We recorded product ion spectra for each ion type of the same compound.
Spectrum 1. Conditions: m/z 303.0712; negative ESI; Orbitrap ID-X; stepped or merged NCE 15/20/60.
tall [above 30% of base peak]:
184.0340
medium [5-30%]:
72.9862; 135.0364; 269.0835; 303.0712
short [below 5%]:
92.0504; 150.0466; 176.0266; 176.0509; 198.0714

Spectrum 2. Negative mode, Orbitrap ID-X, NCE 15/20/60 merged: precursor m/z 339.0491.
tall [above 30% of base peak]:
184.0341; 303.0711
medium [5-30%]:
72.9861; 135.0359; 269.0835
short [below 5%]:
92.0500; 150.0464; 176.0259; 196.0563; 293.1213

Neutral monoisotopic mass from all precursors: 304.0785 from 303.0712 as [M-H]-; 304.0797 from 339.0491 as [M+Cl]-.
Question: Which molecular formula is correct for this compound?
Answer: C14H13FN4OS
Question: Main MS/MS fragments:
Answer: from the [M-H]- precursor, 184.0340 C7H7FN3S-; 92.0504 C6H6N-; 72.9862 CHN2S-
Question: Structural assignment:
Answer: C(=O)(NNC(=S)Nc1ccc(F)cc1)Nc1ccccc1
